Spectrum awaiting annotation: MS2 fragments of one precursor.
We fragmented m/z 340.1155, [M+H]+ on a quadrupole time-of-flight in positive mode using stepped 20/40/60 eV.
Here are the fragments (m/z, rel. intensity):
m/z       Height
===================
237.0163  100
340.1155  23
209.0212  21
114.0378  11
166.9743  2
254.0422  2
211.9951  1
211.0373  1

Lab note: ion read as [M+H]+, so M = 340.1155 - 1.0073 = 339.1082 Da.
71 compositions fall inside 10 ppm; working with C15H21N3O2S2 (+2.1 ppm; RDBE 7).
Sub-formulas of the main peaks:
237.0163 C10H9N2OS2+, loss of C5H13NO
209.0212 C9H9N2S2+, loss of C6H13NO2
Pieces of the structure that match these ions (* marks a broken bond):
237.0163 *C(=O)c1cc2sc(N3CCCC3)nc2s1
209.0212 *c1cc2sc(N3CCCC3)nc2s1
Everything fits CCC(CCO)NC(=O)c1cc2sc(N3CCCC3)nc2s1, a C15H21N3O2S2 molecule.
